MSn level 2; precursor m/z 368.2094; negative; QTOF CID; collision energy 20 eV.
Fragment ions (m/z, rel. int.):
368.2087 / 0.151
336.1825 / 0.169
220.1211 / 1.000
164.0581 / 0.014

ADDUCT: [M-H]-
CANDIDATE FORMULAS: C20H27N5O2 (+0.5 ppm), C16H32FNO7 (+1.1 ppm), C12H28FN7O5 (+8.3 ppm), C17H28F5N3 (-9.9 ppm); 33 CHNOPSFCl formulas within 10 ppm
FORMULA: C20H27N5O2
GROUPS: methoxy; benzene ring; pyrazole; pyrimidine
SMILES: COCC(Cc1ccccc1)N(C)c1nc2c(cnn2C(C)(C)C)c(=O)[nH]1
